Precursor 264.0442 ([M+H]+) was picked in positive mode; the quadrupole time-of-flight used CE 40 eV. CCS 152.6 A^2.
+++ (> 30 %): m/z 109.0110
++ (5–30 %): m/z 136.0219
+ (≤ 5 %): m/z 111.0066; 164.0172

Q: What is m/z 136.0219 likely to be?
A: C7H6NS+
Q: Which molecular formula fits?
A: C11H9N3O3S
Q: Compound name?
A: 3-methyl-4-{[2-(thiophen-2-yl)-1,3-oxazol-4-yl]methyl}-4,5-dihydro-1,2,4-oxadiazol-5-one
Q: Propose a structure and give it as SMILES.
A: c1(=O)onc(C)n1Cc1coc(-c2cccs2)n1
